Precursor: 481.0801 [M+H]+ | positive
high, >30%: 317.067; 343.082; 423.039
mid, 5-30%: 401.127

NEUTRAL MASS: 480.0726
FORMULA: C21H20O11S
FRAGMENTS: 423.039 C18H15O10S+; 343.082 C18H15O7+
RDBE: 12
CLASS: Benzopyrans / 1-benzopyrans
GROUPS: phenol, methoxy, sulfate ester, benzene ring
SMILES: COc1c2c(c(O)c3c(=O)c4c(OC)c(OS(=O)(=O)O)ccc4oc13)C1CCCC(C)(O2)O1
INSTRUMENT: Orbitrap ID-X
COLLISION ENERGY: NCE 30
